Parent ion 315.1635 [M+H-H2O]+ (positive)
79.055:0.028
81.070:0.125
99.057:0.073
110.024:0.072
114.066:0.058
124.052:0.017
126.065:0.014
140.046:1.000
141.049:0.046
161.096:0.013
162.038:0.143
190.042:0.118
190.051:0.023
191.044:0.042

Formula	C14H22F2N4O3
Precursor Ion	C14H21F2N4O2+
Fragments	190.042 C6H6F2N3O2+, 140.046 C5H6N3O2+, 81.070 C6H9+
Smiles	Cn1nc(NC(=O)NCC2(O)CCCCCC2)cc1OC(F)F
Instrument	Bruker timsTOF Pro 2
Collision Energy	60 eV
Ccs	178.4
